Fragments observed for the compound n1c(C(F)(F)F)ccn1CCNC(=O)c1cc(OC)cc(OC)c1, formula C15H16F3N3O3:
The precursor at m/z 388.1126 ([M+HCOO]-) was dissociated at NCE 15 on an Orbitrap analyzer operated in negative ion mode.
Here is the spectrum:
     Ion m/z         Int.
     44.9976          171
    135.0171          154
    342.1070          999
